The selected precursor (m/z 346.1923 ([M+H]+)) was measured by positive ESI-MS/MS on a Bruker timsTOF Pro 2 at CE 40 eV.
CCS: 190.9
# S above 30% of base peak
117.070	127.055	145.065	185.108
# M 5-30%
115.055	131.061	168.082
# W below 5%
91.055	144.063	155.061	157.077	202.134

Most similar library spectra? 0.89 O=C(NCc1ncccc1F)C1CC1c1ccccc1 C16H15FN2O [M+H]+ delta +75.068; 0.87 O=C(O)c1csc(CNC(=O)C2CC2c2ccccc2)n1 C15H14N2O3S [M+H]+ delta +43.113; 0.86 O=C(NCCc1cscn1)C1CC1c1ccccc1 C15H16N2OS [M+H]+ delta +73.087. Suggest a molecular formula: C22H23N3O. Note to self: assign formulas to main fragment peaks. 185.108 C12H13N2+, 168.082 C12H10N+, 145.065 C10H9O+, 131.061 C8H7N2+, 127.055 C10H7+, 117.070 C9H9+, 115.055 C9H7+, 91.055 C7H7+. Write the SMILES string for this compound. N#Cc1ccccc1N1CCC(NC(=O)C2CC2c2ccccc2)CC1.
